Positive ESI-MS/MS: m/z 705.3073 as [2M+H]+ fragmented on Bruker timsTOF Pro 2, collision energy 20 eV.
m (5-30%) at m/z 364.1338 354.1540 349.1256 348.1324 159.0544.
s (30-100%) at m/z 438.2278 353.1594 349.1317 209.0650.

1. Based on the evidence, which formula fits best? C17H19F3N4O
2. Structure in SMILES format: CC1(C)CC(NC(=O)Nc2ccn(CC(F)(F)F)n2)c2ccccc21
3. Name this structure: 3-(3,3-dimethyl-2,3-dihydro-1H-inden-1-yl)-1-[1-(2,2,2-trifluoroethyl)-1H-pyrazol-3-yl]urea
